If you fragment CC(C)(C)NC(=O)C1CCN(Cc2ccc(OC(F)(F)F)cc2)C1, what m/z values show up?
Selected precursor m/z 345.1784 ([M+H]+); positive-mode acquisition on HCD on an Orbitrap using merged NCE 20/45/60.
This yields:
70.065, 5 <C4H8N+>
84.080, 15 <C5H10N+>
109.045, 7
119.049, 6 <C8H7O+>
175.036, 100 <C8H6F3O+>
221.109, 19
272.090, 15 <C13H13F3NO2+>
345.178, 59 <C17H24F3N2O2+>
